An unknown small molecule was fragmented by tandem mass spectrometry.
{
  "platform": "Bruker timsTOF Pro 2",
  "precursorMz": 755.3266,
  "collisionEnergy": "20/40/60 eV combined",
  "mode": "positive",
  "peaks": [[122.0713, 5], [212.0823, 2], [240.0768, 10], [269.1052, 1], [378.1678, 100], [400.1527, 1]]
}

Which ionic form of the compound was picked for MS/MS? [2M+H]+. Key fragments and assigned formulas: 378.1678 C19H20N7O2+, 240.0768 C13H10N3O2+, 122.0713 C6H8N3+. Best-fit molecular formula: C19H19N7O2. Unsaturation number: 14. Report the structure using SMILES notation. Cc1nn(C)c2nc(-c3ccco3)cc(C(=O)NCc3nnc4n3CCC4)c12.
